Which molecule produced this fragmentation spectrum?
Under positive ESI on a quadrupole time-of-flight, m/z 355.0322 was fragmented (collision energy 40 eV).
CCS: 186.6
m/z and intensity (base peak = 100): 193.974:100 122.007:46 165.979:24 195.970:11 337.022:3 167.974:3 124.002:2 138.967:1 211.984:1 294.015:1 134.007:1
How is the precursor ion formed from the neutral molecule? [M+H]+. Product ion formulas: 337.022 C16H9N4OS2+, 193.974 C8H4NOS2+, 165.979 C7H4NS2+. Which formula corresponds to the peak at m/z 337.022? C16H9N4OS2+. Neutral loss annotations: H2O (water) to 337.022. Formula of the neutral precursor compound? C16H10N4O2S2. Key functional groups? amide; benzene ring; thiophene; thiazole. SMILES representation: O=C(Nc1cccc(-c2nnco2)c1)c1csc(-c2cccs2)n1.
